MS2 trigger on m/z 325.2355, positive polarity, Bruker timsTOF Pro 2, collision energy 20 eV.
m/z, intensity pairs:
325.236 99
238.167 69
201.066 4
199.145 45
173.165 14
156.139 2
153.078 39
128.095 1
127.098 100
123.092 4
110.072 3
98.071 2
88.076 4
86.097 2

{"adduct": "[M+H]+", "fragments": "238.167 C11H20N5O+; 199.145 C10H19N2O2+; 127.098 C5H11N4+", "neutral_losses": "C4H9NO (morpholine) to 238.167", "formula": "C15H28N6O2", "groups": "tertiary amine; urea; morpholine", "name": "3-[(4-ethyl-4H-1,2,4-triazol-3-yl)methyl]-1-[2-methyl-2-(morpholin-4-yl)butyl]urea", "smiles": "O1CCN(C(C)(CC)CNC(=O)NCc2nncn2CC)CC1"}
